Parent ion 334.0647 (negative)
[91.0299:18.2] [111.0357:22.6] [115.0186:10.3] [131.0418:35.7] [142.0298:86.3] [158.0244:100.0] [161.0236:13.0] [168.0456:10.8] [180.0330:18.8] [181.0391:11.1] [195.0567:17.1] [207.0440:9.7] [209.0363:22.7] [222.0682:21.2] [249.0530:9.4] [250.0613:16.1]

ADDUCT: [M-H]-
NEUTRAL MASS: 335.0718
FORMULA: C15H11F2N3O4
FRAGMENTS: 250.0613 C14H8N3O2-, 161.0236 C9H5O3-, 158.0244 C9H4NO2-, 142.0298 C9H4NO-, 131.0418 C5H5F2N2-, 115.0186 C8H3O-, 111.0357 C5H4FN2-, 91.0299 C5H3N2-
SMILES: Cn1ncc(C(=O)Nc2ccc3oc(C(=O)O)cc3c2)c1C(F)F
INSTRUMENT: Bruker timsTOF Pro 2
COLLISION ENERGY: 40 eV
CCS: 196.2
